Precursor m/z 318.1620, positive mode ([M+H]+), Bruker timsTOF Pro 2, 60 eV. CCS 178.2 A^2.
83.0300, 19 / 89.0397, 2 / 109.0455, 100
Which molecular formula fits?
C17H20FN3O2
Substructure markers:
109.0455 = fluorobenzyl
Putative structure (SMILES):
Cc1cc(C(=O)N2CCN(Cc3ccc(F)cc3)CC2C)no1
